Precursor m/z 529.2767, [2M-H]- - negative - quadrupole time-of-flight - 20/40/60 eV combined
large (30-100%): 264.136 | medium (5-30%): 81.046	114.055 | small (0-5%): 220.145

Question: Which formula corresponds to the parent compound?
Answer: C13H19N3O3
Question: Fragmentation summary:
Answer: 264.136 C13H18N3O3-, 114.055 C5H8NO2-, 81.046 C4H5N2-
Question: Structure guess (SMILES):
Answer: Cc1nccn1CCCC(=O)N1CCC(C(=O)O)C1
